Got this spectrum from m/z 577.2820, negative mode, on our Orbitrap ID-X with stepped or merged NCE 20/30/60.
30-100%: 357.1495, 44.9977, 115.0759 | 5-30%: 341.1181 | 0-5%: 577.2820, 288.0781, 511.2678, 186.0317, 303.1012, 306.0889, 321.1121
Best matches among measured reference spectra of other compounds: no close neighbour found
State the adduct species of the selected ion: [M+HCOO]-
What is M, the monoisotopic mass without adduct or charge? 532.2836
Molecular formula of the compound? C30H41FO7
Composition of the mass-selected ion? C31H42FO9-
Ring/double-bond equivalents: 10
What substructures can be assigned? ester; ketone; alcohol; steroid-type tetracycle
Identify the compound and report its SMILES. CC(C)(C)CC(=O)OCC(=O)C12OC(C)(C)OC1CC1C3CCC4=CC(=O)C=CC4(C)C3(F)C(O)CC12C
Substance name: Triamcinolone hexacetonide
